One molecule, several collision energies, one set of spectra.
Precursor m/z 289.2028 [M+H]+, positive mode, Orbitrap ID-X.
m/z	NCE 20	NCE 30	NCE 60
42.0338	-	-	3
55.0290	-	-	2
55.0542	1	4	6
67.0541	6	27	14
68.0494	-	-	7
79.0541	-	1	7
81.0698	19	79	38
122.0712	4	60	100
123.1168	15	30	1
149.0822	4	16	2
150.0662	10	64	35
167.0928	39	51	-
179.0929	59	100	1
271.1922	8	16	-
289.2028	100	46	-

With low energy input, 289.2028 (C16H25N4O+) is the prominent product ion; with high energy input, 122.0712 (C6H8N3+) is.
1. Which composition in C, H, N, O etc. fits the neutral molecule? C16H24N4O
2. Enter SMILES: O=C(NC1CC1C1CCCCC1)C1CCCn2ncnc21
